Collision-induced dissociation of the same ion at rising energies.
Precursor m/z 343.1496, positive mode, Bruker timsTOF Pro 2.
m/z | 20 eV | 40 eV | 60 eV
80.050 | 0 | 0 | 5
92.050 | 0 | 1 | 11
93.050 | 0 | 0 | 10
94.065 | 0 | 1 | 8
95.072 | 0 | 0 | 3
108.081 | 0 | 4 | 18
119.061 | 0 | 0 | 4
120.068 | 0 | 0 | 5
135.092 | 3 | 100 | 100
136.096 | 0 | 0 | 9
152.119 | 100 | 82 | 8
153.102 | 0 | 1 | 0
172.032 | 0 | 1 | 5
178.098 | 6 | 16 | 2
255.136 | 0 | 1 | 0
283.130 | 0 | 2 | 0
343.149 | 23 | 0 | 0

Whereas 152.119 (C8H14N3+) is the most intense fragment under gentle conditions, 135.092 (C8H11N2+) prevails under harsh ones.
adduct	[M+H]+
fragments	178.098 C9H12N3O+, 152.119 C8H14N3+, 135.092 C8H11N2+, 92.050 C6H6N+
formula	C14H17F3N6O
smiles	c1(CNC(=O)Nc2cn(C)nc2C(F)(F)F)cc(N(C)C)ccn1
name	1-{[4-(dimethylamino)pyridin-2-yl]methyl}-3-[1-methyl-3-(trifluoromethyl)-1H-pyrazol-4-yl]urea
